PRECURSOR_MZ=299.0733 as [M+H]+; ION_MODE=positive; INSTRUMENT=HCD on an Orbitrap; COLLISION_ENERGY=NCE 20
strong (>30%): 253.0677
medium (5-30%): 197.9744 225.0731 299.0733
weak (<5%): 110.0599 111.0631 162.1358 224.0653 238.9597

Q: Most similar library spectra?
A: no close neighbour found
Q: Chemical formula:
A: C17H14O3S
Q: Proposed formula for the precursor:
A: C17H15O3S+
Q: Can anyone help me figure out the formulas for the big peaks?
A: 253.0677 C16H13OS+; 225.0731 C15H13S+
Q: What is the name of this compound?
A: zaltoprofen
Q: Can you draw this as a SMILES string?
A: CC(C(=O)O)c1ccc2c(c1)CC(=O)c1ccccc1S2
